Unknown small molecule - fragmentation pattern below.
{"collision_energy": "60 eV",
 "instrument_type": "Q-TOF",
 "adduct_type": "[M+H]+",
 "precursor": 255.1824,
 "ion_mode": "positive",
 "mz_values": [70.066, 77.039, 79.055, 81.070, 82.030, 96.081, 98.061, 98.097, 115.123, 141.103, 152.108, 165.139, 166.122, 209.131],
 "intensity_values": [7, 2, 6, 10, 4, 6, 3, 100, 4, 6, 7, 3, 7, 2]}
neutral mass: 254.1743
fragments: 152.108 C9H14NO+, 98.097 C6H12N+, 81.070 C6H9+
formula: C12H22N4O2
rdbe: 4
smiles: NC(=O)NCC1CCCCN1C(=O)C1CCNC1
name: {[1-(pyrrolidine-3-carbonyl)piperidin-2-yl]methyl}urea
